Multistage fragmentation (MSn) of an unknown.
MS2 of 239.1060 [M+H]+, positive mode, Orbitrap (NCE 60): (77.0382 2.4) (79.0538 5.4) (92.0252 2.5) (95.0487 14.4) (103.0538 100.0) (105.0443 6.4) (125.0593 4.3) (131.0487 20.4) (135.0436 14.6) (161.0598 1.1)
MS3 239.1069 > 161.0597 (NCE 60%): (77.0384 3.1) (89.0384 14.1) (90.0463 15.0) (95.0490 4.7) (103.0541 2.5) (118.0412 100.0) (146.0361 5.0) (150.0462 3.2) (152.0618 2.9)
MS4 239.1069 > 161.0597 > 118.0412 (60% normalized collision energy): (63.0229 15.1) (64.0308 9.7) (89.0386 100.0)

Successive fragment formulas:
C16H15O2+ -(C6H6)-> C10H9O2+ -(C2H3O)-> C8H6O+
Q: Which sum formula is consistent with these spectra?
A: C16H14O2
Q: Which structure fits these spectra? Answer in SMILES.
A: COc1ccc(C(=O)C=Cc2ccccc2)cc1
Q: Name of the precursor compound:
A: 4'-Methoxychalcone
